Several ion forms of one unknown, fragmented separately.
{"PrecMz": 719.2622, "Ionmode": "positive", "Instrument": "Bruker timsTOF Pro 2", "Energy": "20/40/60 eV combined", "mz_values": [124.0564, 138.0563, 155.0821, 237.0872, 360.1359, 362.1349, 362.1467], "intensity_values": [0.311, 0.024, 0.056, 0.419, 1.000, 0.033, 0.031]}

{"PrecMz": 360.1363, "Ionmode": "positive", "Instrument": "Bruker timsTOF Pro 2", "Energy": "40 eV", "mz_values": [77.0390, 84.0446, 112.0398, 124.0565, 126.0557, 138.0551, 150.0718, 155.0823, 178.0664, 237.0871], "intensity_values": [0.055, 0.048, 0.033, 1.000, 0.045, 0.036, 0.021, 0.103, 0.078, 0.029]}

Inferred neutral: 359.1275 from 719.2622 as [2M+H]+, 359.1290 from 360.1363 as [M+H]+
Which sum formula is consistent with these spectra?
C18H18FN3O4
Peak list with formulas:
from the [M+H]+ precursor, 178.0664 C10H9FNO+; 138.0551 C7H8NO2+; 124.0565 C7H7FN+; 84.0446 C4H6NO+; 77.0390 C6H5+
Please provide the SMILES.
O=C(C1CC(=O)N(c2ccccc2F)C1)N1CC(c2cc(CO)on2)C1
